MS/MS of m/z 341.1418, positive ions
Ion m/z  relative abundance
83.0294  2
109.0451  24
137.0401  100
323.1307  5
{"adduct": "[M+H]+", "candidate_formulas": "C10H19ClF2N8O (+2.0 ppm), C18H17FN4O2 (+2.9 ppm), C10H18F6N4O2 (+3.3 ppm), C11H14F2N10O (+7.4 ppm), C15H27ClFO3P (-7.4 ppm); 59 CHNOPSFCl formulas within 10 ppm", "formula": "C18H17FN4O2", "neutral_losses": "H2O (water) to 323.1307", "diagnostic_ions": "109.0451 = fluorobenzyl", "smiles": "Cc1ccc(C(=O)Nc2cccc(OCCn3cncn3)c2)cc1F", "name": "3-fluoro-4-methyl-N-{3-[2-(1H-1,2,4-triazol-1-yl)ethoxy]phenyl}benzamide", "instrument": "Bruker timsTOF Pro 2", "collision_energy": "40 eV", "ccs": "177.0"}
